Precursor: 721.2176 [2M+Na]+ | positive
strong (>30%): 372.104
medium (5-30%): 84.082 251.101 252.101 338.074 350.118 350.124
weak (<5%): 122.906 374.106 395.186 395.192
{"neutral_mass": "349.1148", "formula": "C18H20FNO3S", "precursor_ion": "C36H40F2N2NaO6S2+", "fragments": "372.104 C18H20FNNaO3S+; 84.082 C5H10N+", "smiles": "CS(=O)(=O)C1CCC(NC(=O)c2ccc(F)c3ccccc23)CC1", "instrument": "Bruker timsTOF Pro 2", "collision_energy": "20/40/60 eV combined", "ccs": "251.1"}
